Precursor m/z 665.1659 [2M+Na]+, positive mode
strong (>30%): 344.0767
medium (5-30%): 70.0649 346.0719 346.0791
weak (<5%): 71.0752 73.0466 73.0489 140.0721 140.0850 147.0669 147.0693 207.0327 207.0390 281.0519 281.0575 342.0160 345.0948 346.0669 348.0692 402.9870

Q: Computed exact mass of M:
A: 321.0880
Q: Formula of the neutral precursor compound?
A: C15H16ClN3O3
Q: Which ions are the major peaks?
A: 344.0767 C15H16ClN3NaO3+; 70.0649 C4H8N+
Q: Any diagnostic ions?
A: 70.0649 = pyrrolinium (proline/pyrrolidine immonium)
Q: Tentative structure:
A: c1(C2CCCN2C(=O)CCOc2ccc(Cl)cc2)ncon1
Q: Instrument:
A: Bruker timsTOF Pro 2
Q: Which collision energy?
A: 60 eV
Q: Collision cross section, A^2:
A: 235.5
